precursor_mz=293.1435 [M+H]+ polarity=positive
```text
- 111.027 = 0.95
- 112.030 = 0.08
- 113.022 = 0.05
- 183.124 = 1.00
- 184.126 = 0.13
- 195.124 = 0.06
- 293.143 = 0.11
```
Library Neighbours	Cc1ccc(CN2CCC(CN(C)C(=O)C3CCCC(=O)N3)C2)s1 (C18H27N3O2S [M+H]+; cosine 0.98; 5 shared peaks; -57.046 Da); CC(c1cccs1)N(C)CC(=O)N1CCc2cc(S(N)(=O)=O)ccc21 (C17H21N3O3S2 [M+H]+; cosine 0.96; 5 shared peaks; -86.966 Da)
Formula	C14H20N4OS
Fragments	195.124 C9H15N4O+; 183.124 C8H15N4O+; 111.027 C6H7S+
Smiles	CCn1cnnc1C1CN(Cc2ccc(C)s2)CCO1
Instrument	Bruker timsTOF Pro 2
Collision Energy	20 eV
Ccs	165.7
